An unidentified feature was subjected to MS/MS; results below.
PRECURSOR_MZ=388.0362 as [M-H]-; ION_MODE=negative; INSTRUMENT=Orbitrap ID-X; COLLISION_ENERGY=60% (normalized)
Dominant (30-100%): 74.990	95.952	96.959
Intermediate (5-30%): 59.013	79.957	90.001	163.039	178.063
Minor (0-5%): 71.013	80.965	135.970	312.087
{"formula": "C11H19NO10S2", "np_class": "Amino acids and Peptides / Amino acid glycosides", "smiles": "C=CC(O)CC(=NOS(=O)(=O)O)SC1OC(CO)C(O)C(O)C1O", "name": "Progoitrin"}
